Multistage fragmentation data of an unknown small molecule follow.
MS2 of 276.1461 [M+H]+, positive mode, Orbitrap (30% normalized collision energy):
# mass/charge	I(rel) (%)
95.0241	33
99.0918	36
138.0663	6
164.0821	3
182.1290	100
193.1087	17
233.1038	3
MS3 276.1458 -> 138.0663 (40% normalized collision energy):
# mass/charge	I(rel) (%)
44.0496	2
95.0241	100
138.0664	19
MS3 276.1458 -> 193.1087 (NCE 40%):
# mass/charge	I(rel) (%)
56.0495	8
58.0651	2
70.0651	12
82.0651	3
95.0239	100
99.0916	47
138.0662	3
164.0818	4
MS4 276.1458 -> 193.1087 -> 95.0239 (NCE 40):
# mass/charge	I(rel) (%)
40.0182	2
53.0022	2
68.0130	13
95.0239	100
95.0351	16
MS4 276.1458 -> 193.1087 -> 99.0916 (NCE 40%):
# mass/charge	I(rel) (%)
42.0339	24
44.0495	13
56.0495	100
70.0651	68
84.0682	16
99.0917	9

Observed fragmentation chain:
C13H18N5O2+ -(C7H10N2O)-> C6H8N3O+
C13H18N5O2+ -(C4H5NO)-> C9H13N4O+ -(C5H10N2)-> C4H3N2O+
C13H18N5O2+ -(C4H5NO)-> C9H13N4O+ -(C4H2N2O)-> C5H11N2+
Formula: C13H17N5O2
Smiles: Cc1cc(CN2CCN(C(=O)c3cn[nH]c3)CC2)no1
